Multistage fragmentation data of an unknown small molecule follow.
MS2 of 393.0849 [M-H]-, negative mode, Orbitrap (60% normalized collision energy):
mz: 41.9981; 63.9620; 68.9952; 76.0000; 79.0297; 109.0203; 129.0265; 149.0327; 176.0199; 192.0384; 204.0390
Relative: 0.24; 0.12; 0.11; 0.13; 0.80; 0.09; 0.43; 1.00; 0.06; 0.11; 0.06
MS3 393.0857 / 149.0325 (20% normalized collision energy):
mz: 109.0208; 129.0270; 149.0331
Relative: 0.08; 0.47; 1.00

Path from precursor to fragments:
C14H16F3N4O4S-, minus C9H12N2O4S gives C5H4F3N2-
Assigned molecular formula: C14H17F3N4O4S
What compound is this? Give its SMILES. CNC(=O)C1CCS(=O)(=O)C12CN(C(=O)c1n[nH]c(C(F)(F)F)c1C)C2
